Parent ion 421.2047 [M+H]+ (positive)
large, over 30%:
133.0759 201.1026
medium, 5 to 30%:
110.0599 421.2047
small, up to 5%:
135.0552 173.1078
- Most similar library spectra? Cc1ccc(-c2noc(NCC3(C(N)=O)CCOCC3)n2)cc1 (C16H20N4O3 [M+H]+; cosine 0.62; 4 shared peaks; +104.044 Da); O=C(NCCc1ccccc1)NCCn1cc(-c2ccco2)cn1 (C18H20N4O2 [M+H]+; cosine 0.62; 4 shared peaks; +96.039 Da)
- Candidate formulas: C15H34ClFN4O4S (+0.2 ppm), C15H28N6O8 (+1.3 ppm), C24H25FN4O2 (+3.0 ppm); 62 CHNOPSFCl formulas within 5 ppm
- Neutral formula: C24H25FN4O2
- Likely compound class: Organoheterocyclic compounds > Pyridopyrimidines
- Putative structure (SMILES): n12cccc(C)c1nc(C)c(CCN1CCC(c3noc4cc(F)ccc34)CC1)c2=O
- What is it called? Ocaperidone
- Instrument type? Orbitrap ID-X
- CE: merged NCE 20/30/60
